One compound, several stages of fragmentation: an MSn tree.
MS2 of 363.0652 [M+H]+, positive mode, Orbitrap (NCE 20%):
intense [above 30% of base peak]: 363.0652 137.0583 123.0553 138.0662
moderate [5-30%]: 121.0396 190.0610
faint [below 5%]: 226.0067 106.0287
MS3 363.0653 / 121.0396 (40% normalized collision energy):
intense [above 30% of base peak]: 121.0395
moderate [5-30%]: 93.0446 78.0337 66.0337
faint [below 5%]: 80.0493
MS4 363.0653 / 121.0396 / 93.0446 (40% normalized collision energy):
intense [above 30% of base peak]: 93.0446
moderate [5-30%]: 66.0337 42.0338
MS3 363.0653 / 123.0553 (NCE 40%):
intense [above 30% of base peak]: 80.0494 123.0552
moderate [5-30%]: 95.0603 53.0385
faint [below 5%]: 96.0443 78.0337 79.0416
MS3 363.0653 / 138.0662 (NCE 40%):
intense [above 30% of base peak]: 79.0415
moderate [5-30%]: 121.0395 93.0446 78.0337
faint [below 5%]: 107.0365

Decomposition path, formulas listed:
C16H13ClFN4O3+, minus C10H8ClFN2O2 gives C6H5N2O+, minus CO gives C5H5N2+
C16H13ClFN4O3+, minus C10H6ClFN2O2 gives C6H7N2O+
C16H13ClFN4O3+, minus C10H5ClFNO2 gives C6H8N3O+
Question: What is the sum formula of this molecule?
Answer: C16H12ClFN4O3
Question: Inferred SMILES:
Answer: O=C(NNC1CC(=O)N(c2ccc(F)c(Cl)c2)C1=O)c1ccncc1
